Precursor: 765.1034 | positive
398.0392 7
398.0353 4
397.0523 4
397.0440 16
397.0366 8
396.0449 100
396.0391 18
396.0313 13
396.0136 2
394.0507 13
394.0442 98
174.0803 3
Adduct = [2M+Na]+
Formula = C16H22BrNO2S
Instrument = Bruker timsTOF Pro 2
Collision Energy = 40 eV
Ccs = 248.8
